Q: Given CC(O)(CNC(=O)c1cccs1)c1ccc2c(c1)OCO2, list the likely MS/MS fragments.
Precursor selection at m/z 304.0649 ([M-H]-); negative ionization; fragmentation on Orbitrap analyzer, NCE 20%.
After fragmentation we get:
[304.0643,100]
[41.9981,53]
[182.0275,49]
[220.0609,21]
[82.9956,15]
[98.0242,9]
[140.0170,5]
[163.0391,3]
